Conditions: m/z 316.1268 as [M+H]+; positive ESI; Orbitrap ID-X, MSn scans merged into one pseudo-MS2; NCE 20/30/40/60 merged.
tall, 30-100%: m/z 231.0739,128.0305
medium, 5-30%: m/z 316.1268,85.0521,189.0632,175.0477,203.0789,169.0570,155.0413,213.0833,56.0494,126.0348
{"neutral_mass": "315.1195", "fragments": "231.0739 C10H10F3N2O+, 128.0305 C6H4F2N+, 85.0521 C4H7NO+", "formula": "C14H16F3N3O2", "rdbe": "7", "smiles": "O=C(NC1CC1)C1CN(c2ncccc2C(F)(F)F)CCO1"}
